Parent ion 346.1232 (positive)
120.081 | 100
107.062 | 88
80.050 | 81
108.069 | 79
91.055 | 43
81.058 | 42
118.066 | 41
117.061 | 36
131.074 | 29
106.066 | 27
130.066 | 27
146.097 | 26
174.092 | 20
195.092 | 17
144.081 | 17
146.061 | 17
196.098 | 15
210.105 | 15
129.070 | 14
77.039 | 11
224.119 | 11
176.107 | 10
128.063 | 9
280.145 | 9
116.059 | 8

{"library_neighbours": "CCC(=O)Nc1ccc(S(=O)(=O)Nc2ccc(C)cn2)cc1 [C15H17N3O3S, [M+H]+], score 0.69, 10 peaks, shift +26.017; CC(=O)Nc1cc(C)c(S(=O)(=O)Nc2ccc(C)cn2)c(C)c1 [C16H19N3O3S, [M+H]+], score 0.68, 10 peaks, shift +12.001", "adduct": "[M+H]+", "neutral_mass": "345.1147", "formula": "C17H19N3O3S", "fragments": "131.074 C9H9N+; 120.081 C8H10N+; 118.066 C8H8N+; 108.069 C6H8N2+; 107.062 C6H7N2+; 106.066 C7H8N+; 91.055 C7H7+; 80.050 C5H6N+", "name": "2-methyl-N-(5-methylpyridin-2-yl)-4-(2-oxopyrrolidin-1-yl)benzene-1-sulfonamide", "smiles": "c1(S(=O)(=O)Nc2ccc(C)cn2)ccc(N2CCCC2=O)cc1C", "instrument": "Bruker timsTOF Pro 2", "collision_energy": "60 eV"}
